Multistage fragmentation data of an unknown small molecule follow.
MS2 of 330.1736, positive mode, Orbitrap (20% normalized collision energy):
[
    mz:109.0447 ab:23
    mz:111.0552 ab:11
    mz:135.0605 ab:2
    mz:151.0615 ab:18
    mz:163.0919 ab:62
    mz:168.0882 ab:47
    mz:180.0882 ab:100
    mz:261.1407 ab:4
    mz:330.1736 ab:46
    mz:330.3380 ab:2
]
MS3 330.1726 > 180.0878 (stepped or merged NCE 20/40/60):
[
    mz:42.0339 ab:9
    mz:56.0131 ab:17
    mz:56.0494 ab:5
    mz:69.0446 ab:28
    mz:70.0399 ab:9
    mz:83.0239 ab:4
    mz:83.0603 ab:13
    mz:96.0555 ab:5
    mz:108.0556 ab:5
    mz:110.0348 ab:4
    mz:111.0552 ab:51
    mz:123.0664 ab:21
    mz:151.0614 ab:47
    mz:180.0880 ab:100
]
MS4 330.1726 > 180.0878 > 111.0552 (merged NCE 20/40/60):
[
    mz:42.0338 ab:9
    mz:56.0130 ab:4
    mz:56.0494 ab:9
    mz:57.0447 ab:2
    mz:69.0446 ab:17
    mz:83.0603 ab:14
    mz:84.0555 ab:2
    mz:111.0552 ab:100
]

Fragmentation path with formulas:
C17H21FN5O+ -(C10H11F)-> C7H10N5O+ -(C2H3N3)-> C5H7N2O+
- Adduct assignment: [M+H]+
- Based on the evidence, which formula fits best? C17H20FN5O
- Proposed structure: N(CC1(Cc2ccc(F)cc2)CC1)C(=O)N1CCn2ncnc2C1
